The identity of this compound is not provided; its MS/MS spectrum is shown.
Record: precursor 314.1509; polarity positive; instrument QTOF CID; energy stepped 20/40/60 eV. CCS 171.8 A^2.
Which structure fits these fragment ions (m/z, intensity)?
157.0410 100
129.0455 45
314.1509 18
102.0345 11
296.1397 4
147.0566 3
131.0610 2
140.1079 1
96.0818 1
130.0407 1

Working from [M+H]+: M = 314.1509 - 1.0073 = 313.1436 Da.
Taking C17H19N3O3 from the 34 candidates at 10 ppm (+3.1 ppm error, RDBE 10).
With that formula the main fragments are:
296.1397 C17H18N3O2+, loss of water (H2O)
157.0410 C9H5N2O+, loss of C8H15NO2
129.0455 C8H5N2+, loss of C9H15NO3
Likely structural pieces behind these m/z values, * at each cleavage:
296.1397 *C(=O)CCC1CCCN(C(=O)c2ccc3nccnc3c2)C1
157.0410 *C(=O)c1ccc2nccnc2c1
129.0455 *c1ccc2nccnc2c1
Result: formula C17H19N3O3, SMILES O=C(O)CCC1CCCN(C(=O)c2ccc3nccnc3c2)C1
